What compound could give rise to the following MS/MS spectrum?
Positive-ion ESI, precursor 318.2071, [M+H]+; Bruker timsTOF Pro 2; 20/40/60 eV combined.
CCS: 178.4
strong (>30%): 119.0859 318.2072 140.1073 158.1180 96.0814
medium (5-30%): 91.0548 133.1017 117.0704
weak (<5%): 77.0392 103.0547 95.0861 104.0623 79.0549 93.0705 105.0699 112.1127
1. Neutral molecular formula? C19H27NO3
2. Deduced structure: Cc1ccc(CCC(=O)N2CCCC(CC(=O)O)CC2)c(C)c1
3. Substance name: 2-{1-[3-(2,4-dimethylphenyl)propanoyl]azepan-4-yl}acetic acid
